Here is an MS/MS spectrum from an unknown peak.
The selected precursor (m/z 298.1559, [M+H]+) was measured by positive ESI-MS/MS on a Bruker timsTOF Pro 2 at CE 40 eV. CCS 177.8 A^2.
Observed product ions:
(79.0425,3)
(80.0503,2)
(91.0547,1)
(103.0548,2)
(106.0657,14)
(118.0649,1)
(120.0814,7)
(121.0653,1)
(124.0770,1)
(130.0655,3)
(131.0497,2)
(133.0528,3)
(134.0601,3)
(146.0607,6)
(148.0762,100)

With [M+H]+ as the ion type, we get M = 298.1559 - 1.0073 = 297.1486.
22 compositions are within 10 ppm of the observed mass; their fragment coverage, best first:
C14H20FN3O3 -0.8 ppm, 99%
C15H24NO3P -2.5 ppm, 99%
C17H19N3O2 +3.0 ppm, 99%
C10H16FN9O +8.2 ppm, 99%
Rather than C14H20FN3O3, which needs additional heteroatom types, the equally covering C17H19N3O2 is selected (+3.0 ppm, RDBE 10).
Product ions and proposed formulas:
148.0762 C9H10NO+, loss of C8H10N2O
146.0607 C9H8NO+, loss of C8H12N2O
133.0528 C8H7NO+, loss of C9H13N2O
120.0814 C8H10N+, loss of C9H10N2O2
106.0657 C7H8N+, loss of C10H12N2O2
The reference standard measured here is rac-3,5-dimethyl-N-[(2R,3S)-2-(pyridin-4-yl)oxolan-3-yl]pyridine-2-carboxamide, C17H19N3O2, Cc1cnc(C(=O)NC2CCOC2c2ccncc2)c(C)c1.
